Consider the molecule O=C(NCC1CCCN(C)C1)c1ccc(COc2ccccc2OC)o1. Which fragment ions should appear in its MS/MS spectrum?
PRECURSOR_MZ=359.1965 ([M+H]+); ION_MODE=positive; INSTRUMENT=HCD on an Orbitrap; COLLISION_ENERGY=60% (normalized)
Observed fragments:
large (> 30 %) | 58.0649 [C3H8N+]	96.0803 [C6H10N+]	97.0882 [C6H11N+]	98.0960 [C6H12N+]	108.0203 [C6H4O2+]	110.0961 [C7H12N+]	112.1117 [C7H14N+]	236.1517 [C13H20N2O2+]
